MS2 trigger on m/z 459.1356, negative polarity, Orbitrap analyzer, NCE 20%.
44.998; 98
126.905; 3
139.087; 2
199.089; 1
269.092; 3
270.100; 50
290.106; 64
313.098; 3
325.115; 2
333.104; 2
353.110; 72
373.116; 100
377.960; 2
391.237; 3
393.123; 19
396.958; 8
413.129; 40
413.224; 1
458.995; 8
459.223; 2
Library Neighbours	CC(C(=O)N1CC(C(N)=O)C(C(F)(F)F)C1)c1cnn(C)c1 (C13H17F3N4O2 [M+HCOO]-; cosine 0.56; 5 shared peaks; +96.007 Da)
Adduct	[M+HCOO]-
Neutral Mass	414.1378
Candidate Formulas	C17H20F6N2O3 (-1.0 ppm), C19H24ClF5O2 (-2.7 ppm), C11H27N8O3PS2 (-2.7 ppm), C20H22F4N2OS (-3.6 ppm); 91 CHNOPSFCl formulas within 5 ppm
Formula	C17H20F6N2O3
Fragments	413.129 C17H19F6N2O3-, 393.123 C17H18F5N2O3-, 373.116 C17H17F4N2O3-, 353.110 C15H15F6N2O-, 313.098 C12H14F5N2O2-
Class	Benzene and substituted derivatives / Benzoic acids and derivatives
Groups	amide, secondary amine, benzene ring, piperidine, trifluoromethyl
Smiles	O=C(NCC1CCCCN1)c1cc(OCC(F)(F)F)ccc1OCC(F)(F)F
Name	flecainide
